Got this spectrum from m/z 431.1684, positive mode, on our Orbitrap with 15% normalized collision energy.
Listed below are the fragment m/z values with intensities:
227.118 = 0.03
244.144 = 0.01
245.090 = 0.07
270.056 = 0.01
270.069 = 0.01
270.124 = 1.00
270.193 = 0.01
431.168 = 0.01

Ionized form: [M+H]+. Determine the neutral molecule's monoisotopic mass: 430.1617. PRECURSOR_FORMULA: C22H22F3N4O2+. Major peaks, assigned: 270.124 C15H16N3O2+, 245.090 C11H12F3N2O+. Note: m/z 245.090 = C11H12F3N2O+. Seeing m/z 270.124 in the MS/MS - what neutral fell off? C7H6F3N. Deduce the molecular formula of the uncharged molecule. C22H21F3N4O2. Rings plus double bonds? 13. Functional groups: urea; benzene ring; trifluoromethyl. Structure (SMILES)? Cc1ccc(-c2ccc(=O)n(CCCNC(=O)Nc3cccc(C(F)(F)F)c3)n2)cc1.
